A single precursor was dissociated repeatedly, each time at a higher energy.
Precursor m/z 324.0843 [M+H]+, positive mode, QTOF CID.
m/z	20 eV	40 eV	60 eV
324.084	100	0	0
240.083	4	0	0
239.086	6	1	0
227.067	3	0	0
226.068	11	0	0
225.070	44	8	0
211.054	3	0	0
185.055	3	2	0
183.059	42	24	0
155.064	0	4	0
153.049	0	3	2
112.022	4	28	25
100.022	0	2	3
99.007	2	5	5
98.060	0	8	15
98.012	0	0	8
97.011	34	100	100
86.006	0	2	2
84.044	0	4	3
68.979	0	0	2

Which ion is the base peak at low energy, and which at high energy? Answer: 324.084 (C14H18N3O2S2+) and 97.011 (C5H5S+), respectively.
Question: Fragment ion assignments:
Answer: 225.070 C10H13N2O2S+; 183.059 C8H11N2OS+; 112.022 C5H6NS+; 98.060 C5H8NO+; 97.011 C5H5S+
Question: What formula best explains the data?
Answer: C14H17N3O2S2
Question: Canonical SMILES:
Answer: O=C(CN1CCOC(c2nccs2)C1)NCc1cccs1
